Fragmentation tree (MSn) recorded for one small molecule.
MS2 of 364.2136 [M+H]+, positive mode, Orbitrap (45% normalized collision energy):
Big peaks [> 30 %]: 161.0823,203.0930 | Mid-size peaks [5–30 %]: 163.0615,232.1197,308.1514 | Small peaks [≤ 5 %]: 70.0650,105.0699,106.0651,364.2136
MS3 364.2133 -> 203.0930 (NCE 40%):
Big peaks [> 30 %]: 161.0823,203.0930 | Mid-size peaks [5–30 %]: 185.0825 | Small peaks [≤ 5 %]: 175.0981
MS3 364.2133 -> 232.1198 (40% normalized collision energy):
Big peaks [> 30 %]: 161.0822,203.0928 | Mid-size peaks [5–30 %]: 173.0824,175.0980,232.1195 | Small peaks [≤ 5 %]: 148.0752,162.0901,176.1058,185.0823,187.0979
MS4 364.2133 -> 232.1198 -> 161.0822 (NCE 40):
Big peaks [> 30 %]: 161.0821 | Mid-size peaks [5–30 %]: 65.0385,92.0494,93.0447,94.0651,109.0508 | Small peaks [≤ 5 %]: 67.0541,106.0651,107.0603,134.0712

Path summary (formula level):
C21H26N5O+ -(C11H15N)-> C10H11N4O+
C21H26N5O+ -(C10H12)-> C11H14N5O+ -(C3H5NO)-> C8H9N4+
1. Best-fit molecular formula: C21H25N5O
2. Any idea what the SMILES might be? Cc1nc2ncnn2c(C)c1CCC(=O)N1CC(C)(C)C1c1ccccc1
